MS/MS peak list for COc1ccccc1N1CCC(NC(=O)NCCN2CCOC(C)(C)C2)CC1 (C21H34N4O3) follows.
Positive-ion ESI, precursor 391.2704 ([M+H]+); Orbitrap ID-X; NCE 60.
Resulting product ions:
190.1227 (100), 185.1286 (97), 136.0758 (62), 162.0914 (48), 233.1287 (27), 55.0543 (20), 188.1071 (15), 84.0808 (14), 141.1022 (13), 174.0916 (12), 142.1227 (12), 134.0601 (11)
